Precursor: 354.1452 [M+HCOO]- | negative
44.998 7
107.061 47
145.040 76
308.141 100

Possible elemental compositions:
C10H20F5N3O2 (-1.8 ppm), C13H19F4N3O (+1.9 ppm), C18H19N3O2 (-2.4 ppm), C10H21ClFN7O (-3.3 ppm), C12H24ClN3O4 (+4.7 ppm); 13 CHNOPSFCl formulas within 5 ppm
Which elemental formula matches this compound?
C18H19N3O2
Functional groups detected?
amide, lactam, aniline nitrogen, benzene ring
Structure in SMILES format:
O=C(CC1Nc2ccccc2NC1=O)NCCc1ccccc1
Which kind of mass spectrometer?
Orbitrap ID-X
Collision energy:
NCE 20
